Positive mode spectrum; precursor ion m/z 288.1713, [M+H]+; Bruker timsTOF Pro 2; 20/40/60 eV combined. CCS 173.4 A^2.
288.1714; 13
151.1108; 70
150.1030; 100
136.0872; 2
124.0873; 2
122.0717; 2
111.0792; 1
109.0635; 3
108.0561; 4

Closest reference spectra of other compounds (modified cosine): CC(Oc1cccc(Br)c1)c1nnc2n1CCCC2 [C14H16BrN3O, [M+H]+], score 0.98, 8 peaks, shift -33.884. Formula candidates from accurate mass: C16H21N3O2 (+2.3 ppm), C14H26NO3P (-3.5 ppm), C13H25N3O2S (-9.5 ppm); 14 CHNOPSFCl formulas within 10 ppm. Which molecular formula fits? C16H21N3O2. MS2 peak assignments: 150.1030 C8H12N3+, 108.0561 C5H6N3+. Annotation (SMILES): CCOc1ccc(OC(C)c2nnc3n2CCCC3)cc1.
